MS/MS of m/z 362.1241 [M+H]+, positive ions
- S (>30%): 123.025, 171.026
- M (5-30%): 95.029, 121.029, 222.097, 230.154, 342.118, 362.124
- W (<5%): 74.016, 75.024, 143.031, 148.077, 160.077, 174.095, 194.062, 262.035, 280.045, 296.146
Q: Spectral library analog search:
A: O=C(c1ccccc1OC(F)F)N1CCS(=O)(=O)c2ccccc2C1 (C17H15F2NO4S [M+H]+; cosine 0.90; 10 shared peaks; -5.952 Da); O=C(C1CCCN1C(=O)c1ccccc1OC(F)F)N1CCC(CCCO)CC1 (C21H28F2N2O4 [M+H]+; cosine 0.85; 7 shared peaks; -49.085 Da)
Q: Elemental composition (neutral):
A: C16H21F2NO4S
Q: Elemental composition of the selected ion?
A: C16H22F2NO4S+
Q: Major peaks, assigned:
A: 342.118 C16H21FNO4S+, 171.026 C8H5F2O2+, 95.029 C6H4F+
Q: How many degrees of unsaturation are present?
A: 6
Q: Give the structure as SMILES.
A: c1cccc(C(=O)N2CCS(=O)(=O)C(CC)(CC)C2)c1OC(F)F
Q: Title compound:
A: 4-[2-(difluoromethoxy)benzoyl]-2,2-diethyl-1lambda6-thiomorpholine-1,1-dione
Q: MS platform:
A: Bruker timsTOF Pro 2
Q: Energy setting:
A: stepped 20/40/60 eV
Q: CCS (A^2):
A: 174.6
